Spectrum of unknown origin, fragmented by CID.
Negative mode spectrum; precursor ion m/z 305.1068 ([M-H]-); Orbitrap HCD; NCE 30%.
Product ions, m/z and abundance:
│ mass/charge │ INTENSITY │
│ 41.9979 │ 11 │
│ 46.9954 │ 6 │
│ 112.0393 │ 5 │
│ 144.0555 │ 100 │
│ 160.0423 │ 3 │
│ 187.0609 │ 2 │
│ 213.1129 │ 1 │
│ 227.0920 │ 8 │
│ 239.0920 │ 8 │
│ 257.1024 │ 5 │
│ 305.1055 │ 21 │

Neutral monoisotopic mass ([M-H]-): 305.1068 + 1.0073 = 306.1141 Da
5 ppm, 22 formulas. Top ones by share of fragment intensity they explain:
C14H18N4O2S -3.2 ppm, 100%
C14H15FN4O3 +4.1 ppm, 94%
C12H17F3N4S +4.8 ppm, 71%
The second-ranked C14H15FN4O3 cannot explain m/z 46.9954, whereas C14H18N4O2S assigns it as CH3S-.
Looks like C14H18N4O2S is the answer: fragments fit, -3.2 ppm, RDBE 8.
Fragment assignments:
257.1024 C13H13N4O2-, loss of methanethiol (CH4S)
239.0920 C13H11N4O-, loss of CH6OS
227.0920 C12H11N4O-, loss of C2H6OS
144.0555 C8H6N3-, loss of C6H11NO2S
112.0393 C5H6NO2-, loss of C9H11N3S
46.9954 CH3S-, loss of C13H14N4O2
41.9979 CNO-, loss of C13H17N3OS; cyanate
Substructures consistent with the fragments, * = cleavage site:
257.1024 *CCC(CO)NC(=O)c1cc(-c2ccccn2)n[nH]1
239.0920 *CCC(C*)NC(=O)c1cc(-c2ccccn2)n[nH]1
144.0555 *c1cc(-c2ccccn2)n[nH]1
112.0393 *CCC(CO)NC(*)=O
Solution: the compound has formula C14H18N4O2S and SMILES CSCCC(CO)NC(=O)c1cc(-c2ccccn2)n[nH]1.
